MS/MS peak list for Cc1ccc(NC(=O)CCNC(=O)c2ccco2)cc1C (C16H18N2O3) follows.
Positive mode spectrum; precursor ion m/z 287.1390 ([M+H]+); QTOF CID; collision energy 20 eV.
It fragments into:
166.0506/1000 124.0399/533
95.0127/120 112.0390/41
158.0967/37 176.1073/28
CCS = 171.2
